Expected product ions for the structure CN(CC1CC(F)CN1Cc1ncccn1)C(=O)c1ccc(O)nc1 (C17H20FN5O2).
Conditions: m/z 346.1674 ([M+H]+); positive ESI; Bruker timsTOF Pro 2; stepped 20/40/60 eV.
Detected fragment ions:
MAJOR [above 30% of base peak]:
194.1096 [C10H13FN3+], 346.1679 [C17H21FN5O2+]
MODERATE [5-30%]:
80.0506, 94.0617, 107.0613, 122.0245 [C6H4NO2+], 174.1033, 225.1517 [C11H18FN4+], 326.1623 [C17H20N5O2+]
MINOR [below 5%]:
81.0455, 81.0579, 157.0770 [C7H10FN2O+]
